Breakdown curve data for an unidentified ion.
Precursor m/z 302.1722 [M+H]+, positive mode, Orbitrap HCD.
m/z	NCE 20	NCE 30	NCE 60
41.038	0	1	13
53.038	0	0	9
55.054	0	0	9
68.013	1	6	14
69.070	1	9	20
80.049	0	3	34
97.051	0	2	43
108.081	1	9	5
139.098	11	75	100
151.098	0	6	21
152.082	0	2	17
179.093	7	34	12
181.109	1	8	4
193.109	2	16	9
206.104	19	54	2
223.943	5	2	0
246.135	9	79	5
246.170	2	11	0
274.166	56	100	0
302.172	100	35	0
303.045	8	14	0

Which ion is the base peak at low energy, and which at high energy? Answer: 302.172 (C14H20N7O+) and 139.098 (C6H11N4+), respectively.
Q: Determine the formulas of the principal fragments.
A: 193.109 C9H13N4O+, 179.093 C8H11N4O+, 152.082 C7H10N3O+, 151.098 C7H11N4+, 139.098 C6H11N4+, 97.051 C3H5N4+, 80.049 C5H6N+, 69.070 C5H9+
Q: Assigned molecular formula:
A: C14H19N7O
Q: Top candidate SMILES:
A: CC1CN(C(=O)c2cn(CC3CCC3)nn2)c2ncnn2C1
